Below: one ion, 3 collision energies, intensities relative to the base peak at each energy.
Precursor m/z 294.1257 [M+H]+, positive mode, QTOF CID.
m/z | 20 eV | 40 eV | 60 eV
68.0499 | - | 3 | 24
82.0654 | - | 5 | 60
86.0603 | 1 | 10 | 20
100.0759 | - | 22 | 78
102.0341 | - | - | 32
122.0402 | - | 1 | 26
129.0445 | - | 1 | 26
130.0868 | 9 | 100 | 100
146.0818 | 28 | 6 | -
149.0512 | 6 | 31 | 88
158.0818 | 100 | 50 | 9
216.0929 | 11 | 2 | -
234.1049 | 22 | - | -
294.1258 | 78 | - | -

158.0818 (C7H12NO3+) is most intense at low collision energy but is overtaken by 130.0868 (C6H12NO2+) at high collision energy.
Key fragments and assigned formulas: 234.1049 C12H13FN3O+; 216.0929 C12H11FN3+; 158.0818 C7H12NO3+; 149.0512 C8H6FN2+; 146.0818 C6H12NO3+; 130.0868 C6H12NO2+; 129.0445 C8H5N2+; 102.0341 C7H4N+. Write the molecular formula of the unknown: C14H16FN3O3. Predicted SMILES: COC(=O)C1CC(O)CN1Cc1nc2c(F)cccc2[nH]1.
